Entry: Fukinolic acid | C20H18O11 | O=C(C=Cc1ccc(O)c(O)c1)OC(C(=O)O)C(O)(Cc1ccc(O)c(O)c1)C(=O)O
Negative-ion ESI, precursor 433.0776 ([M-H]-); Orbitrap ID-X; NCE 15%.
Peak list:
m/z (Th)	rel_int	assignment
433.075	73	C20H17O11-
271.045	1000	C11H11O8-
253.035	518	C11H9O7-
235.024	40	C11H7O6-
191.034	29	C10H7O4-
181.050	49	C9H9O4-
179.035	903	C9H7O4-
